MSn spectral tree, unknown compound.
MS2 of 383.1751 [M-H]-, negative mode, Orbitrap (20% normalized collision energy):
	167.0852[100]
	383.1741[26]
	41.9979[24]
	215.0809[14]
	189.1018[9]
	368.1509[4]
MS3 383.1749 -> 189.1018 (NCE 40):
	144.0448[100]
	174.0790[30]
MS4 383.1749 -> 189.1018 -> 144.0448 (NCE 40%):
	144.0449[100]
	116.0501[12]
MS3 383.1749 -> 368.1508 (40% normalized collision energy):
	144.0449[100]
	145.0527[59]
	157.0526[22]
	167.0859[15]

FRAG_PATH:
C25H23N2O2- -(CH3)-> C24H20N2O2-
Elemental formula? C25H24N2O2. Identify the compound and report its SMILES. COc1ccc2[nH]cc(CCNC(=O)C(c3ccccc3)c3ccccc3)c2c1.
